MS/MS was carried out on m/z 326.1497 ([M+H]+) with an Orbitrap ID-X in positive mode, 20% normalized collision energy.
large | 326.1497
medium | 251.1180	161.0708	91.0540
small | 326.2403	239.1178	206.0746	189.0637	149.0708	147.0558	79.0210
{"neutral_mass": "325.1426", "candidate_formulas": "C18H19N3O3 (-0.7 ppm), C14H23F3NO2P (+1.8 ppm), C13H19F4N3O2 (+3.3 ppm), C18H22ClF2N (+4.7 ppm); 19 CHNOPSFCl formulas within 5 ppm", "formula": "C18H19N3O3", "fragments": "161.0708 C9H9N2O+; 91.0540 C7H7+", "rdbe": "11", "groups": "amide; benzene ring; furan; pyrazole", "smiles": "Cn1nccc1-c1ccc(CNC(=O)COCc2ccccc2)o1"}
